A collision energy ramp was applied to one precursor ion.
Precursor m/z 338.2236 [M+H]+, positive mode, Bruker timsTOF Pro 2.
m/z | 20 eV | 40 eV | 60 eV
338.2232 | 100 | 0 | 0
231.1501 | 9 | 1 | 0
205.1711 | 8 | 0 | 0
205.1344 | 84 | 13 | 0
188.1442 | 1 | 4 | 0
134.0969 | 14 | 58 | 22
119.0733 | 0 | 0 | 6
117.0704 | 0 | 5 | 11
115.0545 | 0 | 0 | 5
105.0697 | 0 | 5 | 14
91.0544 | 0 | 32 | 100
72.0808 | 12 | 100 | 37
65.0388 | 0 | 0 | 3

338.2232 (C21H28N3O+) is most intense at low collision energy but is overtaken by 91.0544 (C7H7+) at high collision energy.
Q: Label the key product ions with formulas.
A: 205.1344 C12H17N2O+, 134.0969 C9H12N+, 117.0704 C9H9+, 105.0697 C8H9+, 91.0544 C7H7+, 72.0808 C4H10N+
Q: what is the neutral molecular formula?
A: C21H27N3O
Q: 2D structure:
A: CC(C)(CNC(=O)NCc1ccccc1)N1CCc2ccccc2C1
